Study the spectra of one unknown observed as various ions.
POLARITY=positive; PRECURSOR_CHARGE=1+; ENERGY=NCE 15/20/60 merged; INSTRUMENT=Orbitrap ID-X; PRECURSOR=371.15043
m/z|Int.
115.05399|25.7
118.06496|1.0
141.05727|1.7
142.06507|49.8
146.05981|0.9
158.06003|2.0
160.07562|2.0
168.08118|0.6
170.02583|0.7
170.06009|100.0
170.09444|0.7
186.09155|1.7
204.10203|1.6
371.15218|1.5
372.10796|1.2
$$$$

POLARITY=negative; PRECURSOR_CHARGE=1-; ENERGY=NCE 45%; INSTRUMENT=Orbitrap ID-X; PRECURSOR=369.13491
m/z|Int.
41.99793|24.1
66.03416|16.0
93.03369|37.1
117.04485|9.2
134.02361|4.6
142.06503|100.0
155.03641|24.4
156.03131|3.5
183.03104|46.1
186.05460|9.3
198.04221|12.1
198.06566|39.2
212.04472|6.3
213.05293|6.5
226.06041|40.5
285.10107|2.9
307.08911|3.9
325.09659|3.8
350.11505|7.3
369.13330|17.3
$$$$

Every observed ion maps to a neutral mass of 370.1432 from 371.15043 as [M+H]+; 370.1422 from 369.13491 as [M-H]-.
Elemental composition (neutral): C22H18N4O2. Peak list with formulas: from the [M+H]+ precursor, 170.06009 C11H8NO+; 142.06507 C10H8N+. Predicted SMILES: c1cc(-c2ccccc2NC(=O)c2ccc(-n3cccc3)cc2)nn(C)c1=O.
